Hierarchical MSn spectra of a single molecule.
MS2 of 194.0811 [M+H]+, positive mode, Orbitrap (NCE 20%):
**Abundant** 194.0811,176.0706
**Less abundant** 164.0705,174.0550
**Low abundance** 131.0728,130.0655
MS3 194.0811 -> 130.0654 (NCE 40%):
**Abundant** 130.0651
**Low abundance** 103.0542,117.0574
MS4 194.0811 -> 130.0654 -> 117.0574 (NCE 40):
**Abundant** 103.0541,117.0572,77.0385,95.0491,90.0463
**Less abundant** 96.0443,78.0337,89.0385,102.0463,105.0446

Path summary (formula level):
C10H12NO3+ -(CH4O3)-> C9H8N+ -(CH)-> C8H7N+
{"formula": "C10H11NO3", "smiles": "O=C(O)c1ccnc(C2CCCO2)c1"}
